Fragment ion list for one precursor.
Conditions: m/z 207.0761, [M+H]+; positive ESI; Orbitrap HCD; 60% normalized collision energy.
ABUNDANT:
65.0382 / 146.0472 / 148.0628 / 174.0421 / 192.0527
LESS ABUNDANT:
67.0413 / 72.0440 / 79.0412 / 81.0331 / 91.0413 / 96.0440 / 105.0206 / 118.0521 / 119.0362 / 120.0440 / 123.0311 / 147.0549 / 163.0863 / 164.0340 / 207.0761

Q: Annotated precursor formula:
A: C10H11N2O3+
Q: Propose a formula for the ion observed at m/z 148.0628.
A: C8H8N2O+
Q: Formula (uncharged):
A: C10H10N2O3
Q: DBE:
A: 7
Q: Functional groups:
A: carboxylic acid, benzene ring
Q: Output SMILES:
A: CN(C)c1nc2cccc(C(=O)O)c2o1
Q: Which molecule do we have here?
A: 2-(Dimethylamino)-1,3-benzoxazole-7-carboxylic acid
